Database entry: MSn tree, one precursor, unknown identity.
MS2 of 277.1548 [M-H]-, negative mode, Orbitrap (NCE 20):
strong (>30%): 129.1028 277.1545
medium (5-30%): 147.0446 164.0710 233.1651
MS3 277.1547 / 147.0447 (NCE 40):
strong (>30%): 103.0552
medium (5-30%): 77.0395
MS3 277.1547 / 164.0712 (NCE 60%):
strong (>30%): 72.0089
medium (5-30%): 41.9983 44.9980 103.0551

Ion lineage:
C15H21N2O3-, minus C6H14N2O gives C9H7O2-
C15H21N2O3-, minus C6H11NO gives C9H10NO2-
Give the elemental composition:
C15H22N2O3
Output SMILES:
CC(C)CC(N)C(=O)NC(Cc1ccccc1)C(=O)O
Proposed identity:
H-leu-phe-oh
